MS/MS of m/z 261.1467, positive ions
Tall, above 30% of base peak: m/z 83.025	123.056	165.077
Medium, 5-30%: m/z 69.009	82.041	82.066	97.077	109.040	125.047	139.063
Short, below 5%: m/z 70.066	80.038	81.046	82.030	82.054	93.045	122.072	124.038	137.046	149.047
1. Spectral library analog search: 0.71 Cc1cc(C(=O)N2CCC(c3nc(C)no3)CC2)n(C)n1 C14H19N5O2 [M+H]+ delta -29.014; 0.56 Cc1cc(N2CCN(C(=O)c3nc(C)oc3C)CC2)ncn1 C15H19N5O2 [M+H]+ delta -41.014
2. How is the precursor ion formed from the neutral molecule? [M+H]+
3. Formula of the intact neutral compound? C12H16N6O
4. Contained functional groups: amide, pyrazole
5. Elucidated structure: Cc1cc(C(=O)Nc2nnc(C3CC3)n2C)n(C)n1
6. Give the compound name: N-(5-cyclopropyl-4-methyl-4H-1,2,4-triazol-3-yl)-1,3-dimethyl-1H-pyrazole-5-carboxamide
7. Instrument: Bruker timsTOF Pro 2
8. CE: 60 eV
9. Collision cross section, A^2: 163.1
